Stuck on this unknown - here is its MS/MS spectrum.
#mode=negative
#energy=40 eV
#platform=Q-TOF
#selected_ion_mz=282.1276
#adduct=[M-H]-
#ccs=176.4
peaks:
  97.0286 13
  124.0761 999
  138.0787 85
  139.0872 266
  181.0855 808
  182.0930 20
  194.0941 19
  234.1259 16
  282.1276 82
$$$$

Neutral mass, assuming [M-H]-: 282.1276 + 1.0073 = 283.1349 Da.
Formula: C13H21N3O2S, -2.0 ppm, RDBE 5 (one of 23 candidates at 10 ppm).
What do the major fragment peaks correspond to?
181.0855 C8H11N3O2-, loss of C5H9S
139.0872 C7H11N2O-, loss of C6H9NOS
138.0787 C7H10N2O-, loss of C6H10NOS
124.0761 C7H10NO-, loss of C6H10N2OS
Q: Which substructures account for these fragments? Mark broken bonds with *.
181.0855 *NC(=O)Nc1cc(C(C)(C)C)on1
139.0872 *Nc1cc(C(C)(C)C)on1
138.0787 *Nc1cc(C(C)(C)C)on1
124.0761 *c1cc(C(C)(C)C)on1
Confirmed: CSC1(CNC(=O)Nc2cc(C(C)(C)C)on2)CC1 (C13H21N3O2S).
